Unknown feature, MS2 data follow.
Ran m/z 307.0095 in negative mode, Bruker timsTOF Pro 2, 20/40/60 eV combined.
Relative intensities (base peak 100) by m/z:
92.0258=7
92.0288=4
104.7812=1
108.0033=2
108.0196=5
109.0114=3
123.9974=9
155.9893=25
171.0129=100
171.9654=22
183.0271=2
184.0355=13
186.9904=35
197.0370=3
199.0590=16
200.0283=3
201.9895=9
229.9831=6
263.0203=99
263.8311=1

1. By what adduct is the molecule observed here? [M-H]-
2. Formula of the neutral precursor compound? C14H12O4S2
3. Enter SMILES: CS(=O)(=O)c1ccc(Sc2ccccc2C(=O)O)cc1
